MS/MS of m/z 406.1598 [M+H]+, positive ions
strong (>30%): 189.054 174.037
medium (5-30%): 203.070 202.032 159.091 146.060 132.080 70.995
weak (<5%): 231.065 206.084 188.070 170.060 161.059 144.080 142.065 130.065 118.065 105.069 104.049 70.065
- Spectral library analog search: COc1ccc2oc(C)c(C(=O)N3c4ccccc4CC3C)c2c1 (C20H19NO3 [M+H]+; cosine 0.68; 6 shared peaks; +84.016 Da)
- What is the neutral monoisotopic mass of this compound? 405.1536
- Candidate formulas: C12H20FN9O6 (+1.2 ppm), C19H23N3O7 (-2.7 ppm), C17H22F3N3O5 (+3.4 ppm), C19H29ClFNO3S (-3.8 ppm); 67 CHNOPSFCl formulas within 5 ppm
- What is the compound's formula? C19H23N3O7
- The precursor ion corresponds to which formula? C19H24N3O7+
- Peak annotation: 203.070 C12H11O3+, 189.054 C11H9O3+, 70.065 C4H8N+
- Which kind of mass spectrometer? Orbitrap ID-X
- Energy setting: 60% (normalized)
